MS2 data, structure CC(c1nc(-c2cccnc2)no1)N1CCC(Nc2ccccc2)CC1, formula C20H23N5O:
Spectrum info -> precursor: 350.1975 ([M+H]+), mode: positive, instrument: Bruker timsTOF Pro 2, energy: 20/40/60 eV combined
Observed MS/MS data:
203.1549 100 C13H19N2+
146.0970 46 C10H12N+
110.0967 20 C7H12N+
132.0561 20 C7H6N3+
257.1401 16 C14H17N4O+
78.0340 7 C5H4N+
350.1980 7 C20H24N5O+
131.0732 4 C9H9N+
CCS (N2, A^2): 182.2
